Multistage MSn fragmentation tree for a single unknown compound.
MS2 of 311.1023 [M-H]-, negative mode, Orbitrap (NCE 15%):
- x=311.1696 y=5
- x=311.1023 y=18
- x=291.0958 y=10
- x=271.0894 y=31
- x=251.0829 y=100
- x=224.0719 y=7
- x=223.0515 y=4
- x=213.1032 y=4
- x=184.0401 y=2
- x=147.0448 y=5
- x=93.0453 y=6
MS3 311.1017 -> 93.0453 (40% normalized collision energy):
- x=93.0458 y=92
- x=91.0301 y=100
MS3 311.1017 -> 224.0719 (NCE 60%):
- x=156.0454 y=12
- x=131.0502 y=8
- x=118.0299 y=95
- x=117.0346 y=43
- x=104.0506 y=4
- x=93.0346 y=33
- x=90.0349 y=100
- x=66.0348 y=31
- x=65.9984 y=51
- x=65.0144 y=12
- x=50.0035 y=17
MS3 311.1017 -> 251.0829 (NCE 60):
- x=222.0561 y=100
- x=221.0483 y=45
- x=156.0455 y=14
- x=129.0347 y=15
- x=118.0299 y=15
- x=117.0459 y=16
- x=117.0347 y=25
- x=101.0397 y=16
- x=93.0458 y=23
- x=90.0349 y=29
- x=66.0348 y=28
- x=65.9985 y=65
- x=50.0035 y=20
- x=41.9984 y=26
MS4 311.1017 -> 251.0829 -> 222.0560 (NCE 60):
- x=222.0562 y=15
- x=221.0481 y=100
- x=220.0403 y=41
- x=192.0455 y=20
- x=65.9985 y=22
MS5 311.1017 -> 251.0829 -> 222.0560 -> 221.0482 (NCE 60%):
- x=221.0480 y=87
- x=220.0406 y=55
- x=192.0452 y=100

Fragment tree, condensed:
C15H14F3N2O2- -(C10H9F3O2)-> C5H5N2-
C15H14F3N2O2- -(CH4F3N)-> C14H10NO2-
C15H14F3N2O2- -(F3H3)-> C15H11N2O2- -(CH3N)-> C14H8NO2- -(H)-> C14H7NO2-
Formula: C15H15F3N2O2
Smiles: N#CCCCNC(=O)C1Cc2ccccc2OC1C(F)(F)F
